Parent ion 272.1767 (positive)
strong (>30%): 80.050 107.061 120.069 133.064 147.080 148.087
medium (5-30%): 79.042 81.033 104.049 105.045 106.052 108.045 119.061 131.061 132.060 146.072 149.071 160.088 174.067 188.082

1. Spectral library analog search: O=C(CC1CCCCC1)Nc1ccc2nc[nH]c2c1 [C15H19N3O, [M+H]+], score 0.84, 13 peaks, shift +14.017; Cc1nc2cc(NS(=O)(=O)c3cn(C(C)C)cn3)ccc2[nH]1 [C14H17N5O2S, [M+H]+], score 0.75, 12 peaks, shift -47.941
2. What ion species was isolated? [M+H]+
3. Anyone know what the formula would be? C16H21N3O
4. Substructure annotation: amide, benzene ring, imidazole
5. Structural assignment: Cc1nc2cc(NC(=O)CCC3CCCC3)ccc2[nH]1
6. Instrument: Bruker timsTOF Pro 2
7. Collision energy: 60 eV
8. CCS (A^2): 178.3
